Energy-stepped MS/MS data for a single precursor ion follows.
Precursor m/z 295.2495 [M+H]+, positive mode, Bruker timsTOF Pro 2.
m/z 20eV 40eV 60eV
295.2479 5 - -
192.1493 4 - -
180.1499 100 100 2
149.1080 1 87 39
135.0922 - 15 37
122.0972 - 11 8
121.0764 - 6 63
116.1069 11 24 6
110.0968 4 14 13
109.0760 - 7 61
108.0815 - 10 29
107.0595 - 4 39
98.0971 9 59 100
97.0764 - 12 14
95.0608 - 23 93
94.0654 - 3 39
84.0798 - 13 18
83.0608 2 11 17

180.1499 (C10H18N3+) is most intense at low collision energy but is overtaken by 98.0971 (C6H12N+) at high collision energy.
- What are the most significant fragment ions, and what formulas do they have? 180.1499 C10H18N3+; 149.1080 C9H13N2+; 135.0922 C8H11N2+; 122.0972 C8H12N+; 121.0764 C7H9N2+; 116.1069 C6H14NO+; 110.0968 C7H12N+; 109.0760 C6H9N2+
- Formula: C16H30N4O
- Enter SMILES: C(CC)(COC)NCC1CCCN(C)C1c1cncn1C
